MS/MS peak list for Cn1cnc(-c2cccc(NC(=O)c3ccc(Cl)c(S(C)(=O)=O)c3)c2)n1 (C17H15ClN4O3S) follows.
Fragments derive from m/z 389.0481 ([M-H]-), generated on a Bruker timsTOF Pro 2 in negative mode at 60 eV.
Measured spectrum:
(63.964, 18.0) (78.987, 100.0) (109.992, 7.2)
(125.987, 13.4) (153.000, 5.0) (173.954, 20.5)
(188.977, 4.0)
Ion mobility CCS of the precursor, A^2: 199.0
